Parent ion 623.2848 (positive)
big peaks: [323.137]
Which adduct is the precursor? [2M+Na]+
Mass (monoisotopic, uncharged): 300.1474
From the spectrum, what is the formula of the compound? C17H20N2O3
What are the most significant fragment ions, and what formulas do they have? 323.137 C17H20N2NaO3+
DBE: 9
MS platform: Bruker timsTOF Pro 2
Collision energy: 40 eV
CCS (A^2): 243.9
